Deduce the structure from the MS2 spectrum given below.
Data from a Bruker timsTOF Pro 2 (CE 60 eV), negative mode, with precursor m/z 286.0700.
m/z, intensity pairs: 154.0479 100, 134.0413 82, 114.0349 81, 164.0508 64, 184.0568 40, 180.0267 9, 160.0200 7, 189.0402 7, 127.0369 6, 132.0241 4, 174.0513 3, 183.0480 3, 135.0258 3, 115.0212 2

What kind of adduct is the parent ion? [M-H]-. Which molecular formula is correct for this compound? C13H12F3NO3. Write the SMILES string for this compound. Cc1c(NC(=O)C2CC2C(=O)O)cccc1C(F)(F)F.
